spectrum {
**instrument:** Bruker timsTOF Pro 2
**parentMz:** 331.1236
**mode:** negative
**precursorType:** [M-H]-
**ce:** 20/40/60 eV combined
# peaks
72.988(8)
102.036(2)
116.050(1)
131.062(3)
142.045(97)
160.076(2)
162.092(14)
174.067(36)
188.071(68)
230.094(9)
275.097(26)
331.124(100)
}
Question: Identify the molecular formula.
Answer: C16H20N4O2S
Question: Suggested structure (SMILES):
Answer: CCC(=O)NC(C(=O)Nc1nnc(C(C)C)s1)c1ccccc1
